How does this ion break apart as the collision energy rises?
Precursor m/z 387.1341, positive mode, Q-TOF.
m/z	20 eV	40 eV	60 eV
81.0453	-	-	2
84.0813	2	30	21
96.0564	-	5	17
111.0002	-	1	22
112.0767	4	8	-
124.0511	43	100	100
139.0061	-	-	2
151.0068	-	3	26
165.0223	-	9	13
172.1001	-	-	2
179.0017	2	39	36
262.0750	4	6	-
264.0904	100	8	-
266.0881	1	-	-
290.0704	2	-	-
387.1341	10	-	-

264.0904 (C13H15ClN3O+) rules the low-energy spectrum, and 124.0511 (C5H6N3O+) rules the high-energy one.
ADDUCT	[M+H]+
FRAGMENTS	264.0904 C13H15ClN3O+; 179.0017 C8H4ClN2O+; 165.0223 C8H6ClN2+; 151.0068 C7H4ClN2+; 124.0511 C5H6N3O+; 111.0002 C6H4Cl+; 96.0564 C4H6N3+; 84.0813 C5H10N+
FORMULA	C18H19ClN6O2
SMILES	Cn1ccc(NC(=O)N2CCCC(c3nc(-c4ccc(Cl)cc4)no3)C2)n1
